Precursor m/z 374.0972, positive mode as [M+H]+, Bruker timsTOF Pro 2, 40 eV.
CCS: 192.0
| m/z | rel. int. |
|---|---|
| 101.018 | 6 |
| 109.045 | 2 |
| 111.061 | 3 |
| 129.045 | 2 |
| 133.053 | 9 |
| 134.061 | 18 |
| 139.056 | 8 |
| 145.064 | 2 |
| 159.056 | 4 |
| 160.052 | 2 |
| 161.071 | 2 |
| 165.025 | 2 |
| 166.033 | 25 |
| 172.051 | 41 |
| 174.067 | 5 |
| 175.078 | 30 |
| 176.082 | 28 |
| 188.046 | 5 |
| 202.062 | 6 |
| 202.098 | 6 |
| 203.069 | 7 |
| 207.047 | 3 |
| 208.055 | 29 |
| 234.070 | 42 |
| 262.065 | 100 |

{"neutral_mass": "373.0896", "precursor_ion": "C18H17FN3O3S+", "formula": "C18H16FN3O3S", "name": "2-(4-fluorophenoxy)-N-[3-(4-methoxyphenyl)-1,2,4-thiadiazol-5-yl]propanamide", "smiles": "COc1ccc(-c2nsc(NC(=O)C(C)Oc3ccc(F)cc3)n2)cc1"}
